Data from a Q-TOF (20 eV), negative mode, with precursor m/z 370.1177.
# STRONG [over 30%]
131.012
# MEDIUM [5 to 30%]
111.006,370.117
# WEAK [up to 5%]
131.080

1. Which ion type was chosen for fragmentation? [M-H]-
2. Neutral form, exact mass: 371.1245
3. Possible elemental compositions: C20H16F3N3O (+1.2 ppm), C20H19F2N3S (-4.8 ppm), C14H27ClFN3OS2 (-4.9 ppm), C12H26N3O6PS (-8.1 ppm); 98 CHNOPSFCl formulas within 10 ppm
4. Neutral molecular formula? C20H16F3N3O
5. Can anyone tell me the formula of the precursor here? C20H15F3N3O-
6. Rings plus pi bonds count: 13
7. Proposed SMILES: Cc1c(C2CC2)nn(-c2ccccc2)c1NC(=O)c1c(F)cc(F)cc1F
